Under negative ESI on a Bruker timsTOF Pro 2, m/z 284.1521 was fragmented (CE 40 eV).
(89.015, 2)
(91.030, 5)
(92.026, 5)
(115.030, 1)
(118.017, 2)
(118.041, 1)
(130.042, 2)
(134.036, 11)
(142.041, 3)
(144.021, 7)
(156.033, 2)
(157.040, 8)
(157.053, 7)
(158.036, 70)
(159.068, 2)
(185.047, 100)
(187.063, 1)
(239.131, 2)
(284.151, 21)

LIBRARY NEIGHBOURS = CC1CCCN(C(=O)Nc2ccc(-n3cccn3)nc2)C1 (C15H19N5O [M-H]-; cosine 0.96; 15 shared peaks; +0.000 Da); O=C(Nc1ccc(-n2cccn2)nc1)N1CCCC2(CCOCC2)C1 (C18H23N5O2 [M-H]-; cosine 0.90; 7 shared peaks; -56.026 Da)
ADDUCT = [M-H]-
NEUTRAL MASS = 285.1590
CANDIDATE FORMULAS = C15H19N5O (+1.5 ppm), C12H20FN5O2 (-2.5 ppm), C15H27NS2 (+3.1 ppm); 15 CHNOPSFCl formulas within 10 ppm
FORMULA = C15H19N5O
FRAGMENTS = 185.047 C9H5N4O-, 157.040 C9H5N2O-, 134.036 C6H4N3O-
SMILES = n1cc(NC(=O)N2CCC(C)CC2)ccc1-n1cccn1
